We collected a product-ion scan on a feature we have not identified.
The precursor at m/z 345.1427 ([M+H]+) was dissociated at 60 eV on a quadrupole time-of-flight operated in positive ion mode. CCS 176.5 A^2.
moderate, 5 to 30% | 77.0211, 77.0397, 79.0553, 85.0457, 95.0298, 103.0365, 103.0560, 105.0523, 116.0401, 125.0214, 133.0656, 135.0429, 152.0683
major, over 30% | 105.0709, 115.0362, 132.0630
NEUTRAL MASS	344.1348
PRECURSOR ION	C16H20F3N2O3+
FRAGMENTS	152.0683 C6H9F3N+; 132.0630 C6H8F2N+; 115.0362 C3H6F3O+; 95.0298 C3H5F2O+; 77.0211 C3H3F2+
FORMULA	C16H19F3N2O3
RDBE	7
GROUPS	alcohol, urea, benzene ring, piperidine, trifluoromethyl
SMILES	O=C(NC1COc2ccccc2C1)N1CCC(O)(C(F)(F)F)CC1
